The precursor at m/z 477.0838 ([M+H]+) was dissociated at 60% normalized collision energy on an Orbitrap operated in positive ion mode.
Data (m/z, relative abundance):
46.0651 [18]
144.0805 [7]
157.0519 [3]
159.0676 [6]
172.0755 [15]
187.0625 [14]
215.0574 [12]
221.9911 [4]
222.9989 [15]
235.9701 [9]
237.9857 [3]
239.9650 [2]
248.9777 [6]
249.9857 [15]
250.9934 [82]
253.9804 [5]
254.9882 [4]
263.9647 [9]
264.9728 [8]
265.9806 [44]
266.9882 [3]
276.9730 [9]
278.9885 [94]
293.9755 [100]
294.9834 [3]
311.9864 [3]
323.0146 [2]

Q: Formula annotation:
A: C22H25BrN2O3S
Q: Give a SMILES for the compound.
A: CCOC(=O)c1c(CSc2ccccc2)n(C)c2cc(Br)c(O)c(CN(C)C)c12
Q: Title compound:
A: Arbidol
